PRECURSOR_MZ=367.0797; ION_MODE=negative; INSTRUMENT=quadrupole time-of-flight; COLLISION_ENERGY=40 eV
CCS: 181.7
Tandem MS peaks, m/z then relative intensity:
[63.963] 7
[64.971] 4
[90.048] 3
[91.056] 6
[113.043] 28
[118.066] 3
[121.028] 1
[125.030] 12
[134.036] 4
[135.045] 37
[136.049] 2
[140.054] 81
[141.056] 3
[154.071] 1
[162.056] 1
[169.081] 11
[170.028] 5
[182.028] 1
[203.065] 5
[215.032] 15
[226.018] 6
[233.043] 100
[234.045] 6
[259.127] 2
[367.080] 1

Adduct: [M-H]-
Precursor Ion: C16H19N2O4S2-
Formula: C16H20N2O4S2
Smiles: CC(C)(C)c1csc(CNS(=O)(=O)Cc2ccc(C(=O)O)cc2)n1
Name: 4-({[(4-tert-butyl-1,3-thiazol-2-yl)methyl]sulfamoyl}methyl)benzoic acid
